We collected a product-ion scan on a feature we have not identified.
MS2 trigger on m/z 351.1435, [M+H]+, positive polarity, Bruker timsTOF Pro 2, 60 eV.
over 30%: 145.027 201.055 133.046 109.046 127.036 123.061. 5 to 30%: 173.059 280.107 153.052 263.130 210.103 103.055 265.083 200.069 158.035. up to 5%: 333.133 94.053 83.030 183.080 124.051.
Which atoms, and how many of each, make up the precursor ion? C17H18F3N4O+. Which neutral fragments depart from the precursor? H2O (water) to 333.133. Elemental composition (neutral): C17H17F3N4O. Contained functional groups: amide; nitrile; benzene ring; pyrazole; trifluoromethyl. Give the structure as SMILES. Cc1cc(NC(=O)c2ccc(C(C)C(F)(F)F)cc2)nn1CCC#N.
